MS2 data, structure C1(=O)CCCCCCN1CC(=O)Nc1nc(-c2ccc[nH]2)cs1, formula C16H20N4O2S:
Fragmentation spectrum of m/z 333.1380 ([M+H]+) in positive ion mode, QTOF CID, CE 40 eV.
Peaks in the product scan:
83.0856; 3 C6H11+ | 95.0857; 3 C7H11+ | 96.0811; 5 C6H10N+ | 112.1124; 46 C7H14N+ | 122.0967; 2 C8H12N+ | 140.1073; 100 C8H14NO+ | 166.0438; 4 C7H8N3S+ | 168.1022; 44 C9H14NO2+
